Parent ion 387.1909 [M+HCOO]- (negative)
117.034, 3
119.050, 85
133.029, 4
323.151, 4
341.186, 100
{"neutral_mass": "342.1943", "formula": "C20H26N2O3", "neutral_losses": "CH2O2 (formic acid from the adduct) to 341.186", "smiles": "O=C(NCCCN(C(=O)C1CCC1)C1CC1)C1COc2ccccc21", "name": "N-[3-(1-cyclobutyl-N-cyclopropylformamido)propyl]-2,3-dihydro-1-benzofuran-3-carboxamide", "instrument": "Bruker timsTOF Pro 2", "collision_energy": "stepped 20/40/60 eV", "ccs": "196.1"}
